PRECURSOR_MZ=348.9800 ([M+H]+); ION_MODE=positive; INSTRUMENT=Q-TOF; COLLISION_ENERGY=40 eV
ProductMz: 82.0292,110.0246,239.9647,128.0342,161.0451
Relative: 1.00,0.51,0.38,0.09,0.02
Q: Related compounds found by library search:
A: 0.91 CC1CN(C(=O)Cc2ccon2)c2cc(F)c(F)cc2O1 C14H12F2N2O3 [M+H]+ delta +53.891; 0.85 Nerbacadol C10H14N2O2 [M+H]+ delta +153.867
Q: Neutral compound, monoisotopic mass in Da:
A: 347.9721
Q: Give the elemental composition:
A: C12H8BrF3N2O2
Q: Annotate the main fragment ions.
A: 110.0246 C5H4NO2+; 82.0292 C4H4NO+
Q: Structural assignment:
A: O=C(Cc1ccon1)Nc1cc(C(F)(F)F)ccc1Br
Q: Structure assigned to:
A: N-[2-bromo-5-(trifluoromethyl)phenyl]-2-(1,2-oxazol-3-yl)acetamide
